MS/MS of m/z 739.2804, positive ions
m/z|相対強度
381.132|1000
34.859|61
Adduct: [2M+Na]+
Neutral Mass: 358.1463
Formula: C18H22N4O2S
Instrument: Bruker timsTOF Pro 2
Collision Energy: 60 eV
Ccs: 269.4
